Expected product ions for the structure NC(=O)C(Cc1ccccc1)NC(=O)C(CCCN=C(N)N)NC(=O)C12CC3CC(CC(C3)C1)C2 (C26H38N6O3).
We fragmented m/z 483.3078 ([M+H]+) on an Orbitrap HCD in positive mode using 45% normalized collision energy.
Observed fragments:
large (>30%): [114.1024	135.1167	180.1385]
medium (5-30%): [70.0649	72.0805	95.0601	112.0867	113.0707	120.0806	130.0973	165.1023	259.1811	274.1924	277.1918	302.1874	319.2141]
